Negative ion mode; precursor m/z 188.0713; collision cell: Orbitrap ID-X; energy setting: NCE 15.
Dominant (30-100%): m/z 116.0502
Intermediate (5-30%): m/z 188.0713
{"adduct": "[M-H]-", "neutral_mass": "189.0790", "formula": "C11H11NO2", "fragments": "116.0502 C8H6N-", "groups": "carboxylic acid; benzene ring; indole", "name": "3-(1H-indol-1-yl)propanoic acid", "smiles": "O=C(O)CCn1ccc2ccccc21"}
